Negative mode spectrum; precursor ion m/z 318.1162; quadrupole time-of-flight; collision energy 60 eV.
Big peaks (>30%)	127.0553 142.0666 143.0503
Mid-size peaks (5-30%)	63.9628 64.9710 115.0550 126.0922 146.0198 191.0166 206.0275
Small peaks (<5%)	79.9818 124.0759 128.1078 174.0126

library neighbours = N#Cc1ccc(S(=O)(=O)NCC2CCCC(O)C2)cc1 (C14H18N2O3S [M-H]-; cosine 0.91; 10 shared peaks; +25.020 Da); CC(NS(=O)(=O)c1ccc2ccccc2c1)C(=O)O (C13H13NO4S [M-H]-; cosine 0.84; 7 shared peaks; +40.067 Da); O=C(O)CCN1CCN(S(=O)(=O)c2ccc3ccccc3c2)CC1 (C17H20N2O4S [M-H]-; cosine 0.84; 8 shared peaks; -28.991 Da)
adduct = [M-H]-
formula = C17H21NO3S
smiles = O=S(=O)(NCC1CCCC(O)C1)c1ccc2ccccc2c1
